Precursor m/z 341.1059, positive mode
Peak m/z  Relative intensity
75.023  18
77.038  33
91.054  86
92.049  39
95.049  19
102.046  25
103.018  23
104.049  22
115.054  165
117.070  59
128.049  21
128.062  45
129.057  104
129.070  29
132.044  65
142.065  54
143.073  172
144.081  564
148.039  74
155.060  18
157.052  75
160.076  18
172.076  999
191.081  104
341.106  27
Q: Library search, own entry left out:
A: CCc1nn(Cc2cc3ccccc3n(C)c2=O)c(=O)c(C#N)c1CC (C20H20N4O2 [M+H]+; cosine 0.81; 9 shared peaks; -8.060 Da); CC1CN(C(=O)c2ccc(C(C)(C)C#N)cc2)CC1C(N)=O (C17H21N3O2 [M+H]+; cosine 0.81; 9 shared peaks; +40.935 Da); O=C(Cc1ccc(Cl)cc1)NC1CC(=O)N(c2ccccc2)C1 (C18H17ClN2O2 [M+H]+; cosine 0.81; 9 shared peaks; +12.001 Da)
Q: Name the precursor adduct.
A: [M+H]+
Q: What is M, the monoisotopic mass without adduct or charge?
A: 340.0979
Q: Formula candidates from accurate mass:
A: C12H16F4N4OS (+1.6 ppm), C19H17ClN2O2 (+2.3 ppm), C17H13F5N2 (-3.7 ppm), C25H12N2 (-4.2 ppm); 46 CHNOPSFCl formulas within 5 ppm
Q: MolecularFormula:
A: C19H17ClN2O2
Q: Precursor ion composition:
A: C19H18ClN2O2+
Q: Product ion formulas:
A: 172.076 C11H10NO+, 144.081 C10H10N+, 143.073 C10H9N+, 132.044 C8H6NO+, 129.057 C9H7N+
Q: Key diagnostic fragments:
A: 77.038 = phenyl
Q: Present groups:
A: amide, benzene ring, pyridine, aryl chloride
Q: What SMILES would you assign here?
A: c1(Cl)cccc(C(=O)N(C)Cc2cc3ccc(C)cc3[nH]c2=O)c1
Q: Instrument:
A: Orbitrap ID-X, MSn scans merged into one pseudo-MS2
Q: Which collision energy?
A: merged NCE 20/30/40/60
